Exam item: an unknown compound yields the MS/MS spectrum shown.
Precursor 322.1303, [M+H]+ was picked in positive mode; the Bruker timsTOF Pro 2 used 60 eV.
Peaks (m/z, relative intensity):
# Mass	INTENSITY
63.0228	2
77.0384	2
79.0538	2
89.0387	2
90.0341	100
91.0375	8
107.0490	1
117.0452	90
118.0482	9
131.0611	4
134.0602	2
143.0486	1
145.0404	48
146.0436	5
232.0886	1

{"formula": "C17H15N5O2", "smiles": "Cc1ccc(-c2n[nH]c(NC(=O)c3cccc4cn[nH]c34)c2C)o1"}
